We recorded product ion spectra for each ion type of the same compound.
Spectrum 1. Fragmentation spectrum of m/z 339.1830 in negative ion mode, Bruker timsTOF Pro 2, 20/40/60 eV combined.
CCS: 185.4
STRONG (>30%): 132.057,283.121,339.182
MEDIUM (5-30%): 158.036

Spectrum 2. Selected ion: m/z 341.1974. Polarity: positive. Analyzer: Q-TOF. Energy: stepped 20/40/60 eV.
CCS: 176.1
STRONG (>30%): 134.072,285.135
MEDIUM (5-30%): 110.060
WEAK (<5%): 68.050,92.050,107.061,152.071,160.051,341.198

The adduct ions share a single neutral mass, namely 340.1903 from 339.1830 as [M-H]-; 340.1901 from 341.1974 as [M+H]+.
- Give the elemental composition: C19H24N4O2
- MS2 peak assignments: from the [M+H]+ precursor, 285.135 C15H17N4O2+; 134.072 C7H8N3+; 110.060 C6H8NO+; 92.050 C6H6N+
- What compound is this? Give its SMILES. Cc1noc(C)c1CCC(=O)Nc1nc2ccccc2n1C(C)(C)C
